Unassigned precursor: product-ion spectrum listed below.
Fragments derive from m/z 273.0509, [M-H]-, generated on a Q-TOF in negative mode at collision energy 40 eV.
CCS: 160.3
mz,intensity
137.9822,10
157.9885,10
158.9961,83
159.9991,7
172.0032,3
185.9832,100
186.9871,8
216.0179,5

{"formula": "C11H12F2N2O2S", "smiles": "CSc1c(F)cc(NC(=O)CNC(C)=O)cc1F", "name": "N-[3,5-difluoro-4-(methylsulfanyl)phenyl]-2-acetamidoacetamide"}
